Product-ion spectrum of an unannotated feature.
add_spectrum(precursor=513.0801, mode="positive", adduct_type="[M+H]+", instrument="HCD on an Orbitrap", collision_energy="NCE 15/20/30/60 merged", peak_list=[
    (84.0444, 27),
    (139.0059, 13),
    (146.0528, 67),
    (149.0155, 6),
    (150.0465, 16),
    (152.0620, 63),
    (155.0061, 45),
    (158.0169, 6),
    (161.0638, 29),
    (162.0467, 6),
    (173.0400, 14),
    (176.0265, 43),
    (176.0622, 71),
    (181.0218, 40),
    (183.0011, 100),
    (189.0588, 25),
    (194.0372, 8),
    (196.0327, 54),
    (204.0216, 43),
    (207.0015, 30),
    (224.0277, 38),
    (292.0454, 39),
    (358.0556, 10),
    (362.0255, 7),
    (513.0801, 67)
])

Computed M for [M+H]+: 513.0801 - 1.0073 = 512.0728
Taking C24H16Cl2F2N6O from the 331 candidates at 5 ppm (-0.5 ppm error, RDBE 18).
My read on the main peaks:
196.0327 C10H8ClFN+, loss of C14H9ClFN5O
181.0218 C10H7ClF+, loss of C14H10ClFN6O
176.0622 C9H7FN3+, loss of C15H10Cl2FN3O
176.0265 C10H7ClN+, loss of C14H10ClF2N5O
152.0620 C7H7FN3+, loss of C17H10Cl2FN3O
Observed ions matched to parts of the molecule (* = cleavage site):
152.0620 *Nc1cc2cn[nH]c2cc1F
ID: CC1=C(C(=O)Nc2cc3cn[nH]c3cc2F)C(c2ccc(Cl)cc2F)N=C(c2ccnc(Cl)c2)N1  FORMULA: C24H16Cl2F2N6O
